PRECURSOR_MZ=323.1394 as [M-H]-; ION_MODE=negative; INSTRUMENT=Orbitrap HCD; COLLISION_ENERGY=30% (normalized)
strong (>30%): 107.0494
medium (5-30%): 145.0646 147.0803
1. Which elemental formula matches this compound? C19H20N2O3
2. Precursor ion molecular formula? C19H19N2O3-
3. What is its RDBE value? 11
4. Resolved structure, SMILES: Cc1ccc(OCC(=O)NN=C2CCOc3c(C)cccc32)cc1
5. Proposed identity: N'-(8-methyl-2,3-dihydro-4H-chromen-4-ylidene)-2-(4-methylphenoxy)acetohydrazide
